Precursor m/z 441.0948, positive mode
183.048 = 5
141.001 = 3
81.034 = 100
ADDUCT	[M+H]+
CANDIDATE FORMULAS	C21H25ClO4S2 (-1.7 ppm), C22H20N2O4S2 (+2.4 ppm), C19H13F5N4O3 (-7.4 ppm); 337 CHNOPSFCl formulas within 10 ppm
FORMULA	C22H20N2O4S2
GROUPS	sulfone; thioether; benzene ring; furan; pyrimidine
SMILES	O=c1c2ccccc2nc(SCCCS(=O)(=O)c2ccccc2)n1Cc1ccco1
INSTRUMENT	Bruker timsTOF Pro 2
COLLISION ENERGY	40 eV
CCS	200.1
